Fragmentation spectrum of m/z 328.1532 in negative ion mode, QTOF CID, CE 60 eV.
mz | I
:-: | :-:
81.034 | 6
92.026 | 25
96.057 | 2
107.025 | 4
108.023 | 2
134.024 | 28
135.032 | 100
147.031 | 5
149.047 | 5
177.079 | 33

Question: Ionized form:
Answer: [M-H]-
Question: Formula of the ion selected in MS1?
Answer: C15H18N7O2-
Question: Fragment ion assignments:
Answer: 177.079 C8H9N4O-; 149.047 C6H5N4O-; 147.031 C6H3N4O-; 135.032 C5H3N4O-; 92.026 C4H2N3-
Question: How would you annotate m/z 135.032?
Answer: C5H3N4O-
Question: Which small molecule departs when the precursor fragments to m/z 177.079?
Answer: C7H9N3O
Question: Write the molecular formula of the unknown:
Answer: C15H19N7O2
Question: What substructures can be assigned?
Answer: amide, pyrazole, pyrimidine
Question: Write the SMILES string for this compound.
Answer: n1cn(CC(=O)Nc2cc(C)nn2C)c(=O)c2cnn(C(C)C)c12
